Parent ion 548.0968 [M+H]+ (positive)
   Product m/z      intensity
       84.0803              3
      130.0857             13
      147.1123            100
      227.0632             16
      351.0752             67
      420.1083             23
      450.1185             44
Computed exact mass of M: 547.0891. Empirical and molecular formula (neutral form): C23H20F2N5O5PS. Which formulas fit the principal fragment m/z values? 450.1185 C23H18F2N5OS+, 420.1083 C22H16F2N5S+. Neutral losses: H3O4P (phosphoric acid) to 450.1185. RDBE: 16. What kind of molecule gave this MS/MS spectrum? Benzenoids > Benzene and substituted derivatives > Phenylpropanes. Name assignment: Fosravuconazole. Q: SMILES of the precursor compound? CC(c1nc(-c2ccc(C#N)cc2)cs1)C(Cn1cncn1)(OCOP(=O)(O)O)c1ccc(F)cc1F. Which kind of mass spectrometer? Orbitrap ID-X. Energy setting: NCE 20.
